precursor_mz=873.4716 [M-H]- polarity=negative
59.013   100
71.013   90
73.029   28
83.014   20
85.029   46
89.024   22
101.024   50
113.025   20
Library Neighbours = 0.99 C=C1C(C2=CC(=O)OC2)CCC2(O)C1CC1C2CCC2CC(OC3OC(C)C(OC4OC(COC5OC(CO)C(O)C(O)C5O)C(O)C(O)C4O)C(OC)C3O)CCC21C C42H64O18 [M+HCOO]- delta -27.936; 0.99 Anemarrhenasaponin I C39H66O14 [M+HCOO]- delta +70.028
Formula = C40H74O20
Precursor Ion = C40H73O20-
Diagnostic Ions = 113.025 = hexuronic-acid or hexose ring fragment, 59.013 = acetate or sugar cross-ring ion
Class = Lipids and lipid-like molecules > Fatty Acyls > Fatty acyl glycosides
Smiles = C1(CO)OC(OC(CCCCCCCCCCCC(CCCCCC(C)OC2OC(CO)C(O)C(O)C2O)OC2OC(CO)C(O)C(O)C2O)CC(=O)O)C(O)C(O)C1O
Instrument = Orbitrap ID-X
Collision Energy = 60% (normalized)
